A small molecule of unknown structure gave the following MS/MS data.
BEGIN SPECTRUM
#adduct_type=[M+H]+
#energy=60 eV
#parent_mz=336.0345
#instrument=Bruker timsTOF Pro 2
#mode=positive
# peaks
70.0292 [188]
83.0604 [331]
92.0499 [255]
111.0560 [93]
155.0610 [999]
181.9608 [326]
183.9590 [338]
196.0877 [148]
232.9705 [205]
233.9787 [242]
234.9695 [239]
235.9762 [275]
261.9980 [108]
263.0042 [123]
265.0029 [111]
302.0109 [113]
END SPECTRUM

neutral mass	335.0269
precursor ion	C14H15BrN3O2+
formula	C14H14BrN3O2
rdbe	9
smiles	OC1CN(c2ccnc(-c3ccc(Br)cc3)n2)CC1O
name	(3R,4S)-1-[2-(4-bromophenyl)pyrimidin-4-yl]pyrrolidine-3,4-diol
